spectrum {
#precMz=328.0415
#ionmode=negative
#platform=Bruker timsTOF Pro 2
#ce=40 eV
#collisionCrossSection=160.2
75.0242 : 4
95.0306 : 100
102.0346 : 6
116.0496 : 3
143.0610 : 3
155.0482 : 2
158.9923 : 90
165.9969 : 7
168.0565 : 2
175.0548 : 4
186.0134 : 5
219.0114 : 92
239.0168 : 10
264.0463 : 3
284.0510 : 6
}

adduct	[M-H]-
candidate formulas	C12H12FN3O5S (+1.8 ppm), C23H7NO2 (+3.3 ppm), C13H5F2N7O2 (+4.6 ppm), C12H13ClFN5OS (-7.8 ppm); 86 CHNOPSFCl formulas within 10 ppm
formula	C12H12FN3O5S
fragments	165.9969 C7H4NO2S-, 158.9923 C6H4FO2S-, 95.0306 C6H4F-
smiles	C(=O)(O)c1ccc(S(=O)(=O)Nc2cnn(CCO)c2)c(F)c1
